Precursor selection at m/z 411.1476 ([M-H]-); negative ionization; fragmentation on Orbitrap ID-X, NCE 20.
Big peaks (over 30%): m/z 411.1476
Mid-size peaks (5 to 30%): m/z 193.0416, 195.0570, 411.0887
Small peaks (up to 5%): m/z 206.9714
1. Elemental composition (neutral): C23H25ClN2O3
2. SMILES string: C1CC(=O)N(C)c2ccc(C(=O)NCC3(c4ccc(Cl)cc4)CCOCC3)cc21
